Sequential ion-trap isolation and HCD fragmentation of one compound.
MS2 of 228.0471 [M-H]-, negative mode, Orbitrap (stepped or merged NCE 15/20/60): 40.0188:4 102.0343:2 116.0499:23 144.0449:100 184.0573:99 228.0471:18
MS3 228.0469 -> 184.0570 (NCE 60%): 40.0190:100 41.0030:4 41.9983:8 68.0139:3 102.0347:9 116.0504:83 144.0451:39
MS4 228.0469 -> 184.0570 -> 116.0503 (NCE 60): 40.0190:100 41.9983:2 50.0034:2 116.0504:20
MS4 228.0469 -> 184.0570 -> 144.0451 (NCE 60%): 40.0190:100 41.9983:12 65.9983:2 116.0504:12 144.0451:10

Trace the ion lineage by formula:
C10H8F2NO3- -(CO2)-> C9H8F2NO- -(CH2F2O)-> C8H6N-
C10H8F2NO3- -(CO2)-> C9H8F2NO- -(F2H2)-> C9H6NO-
Molecular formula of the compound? C10H9F2NO3
Please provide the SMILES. CC(=O)Nc1ccccc1C(F)(F)C(=O)O
Chemical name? 2-(2-acetamidophenyl)-2,2-difluoroacetic acid
